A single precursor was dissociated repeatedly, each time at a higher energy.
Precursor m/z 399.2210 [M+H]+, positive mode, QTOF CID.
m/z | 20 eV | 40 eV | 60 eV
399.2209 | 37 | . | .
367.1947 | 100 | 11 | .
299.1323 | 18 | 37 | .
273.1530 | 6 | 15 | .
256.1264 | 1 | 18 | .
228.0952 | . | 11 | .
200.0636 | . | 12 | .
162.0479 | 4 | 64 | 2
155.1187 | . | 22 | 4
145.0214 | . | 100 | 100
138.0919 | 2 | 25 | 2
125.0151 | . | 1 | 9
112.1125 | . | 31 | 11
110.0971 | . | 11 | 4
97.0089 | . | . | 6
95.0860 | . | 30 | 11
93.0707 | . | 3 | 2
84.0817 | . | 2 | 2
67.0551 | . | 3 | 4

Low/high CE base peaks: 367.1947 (C18H25F2N4O2+) / 145.0214 (C5H3F2N2O+).
FORMULA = C19H28F2N4O3
SMILES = CCC1CN(C(=O)CC2(OC)CCC2)CCC1NC(=O)c1cc(C(F)F)[nH]n1
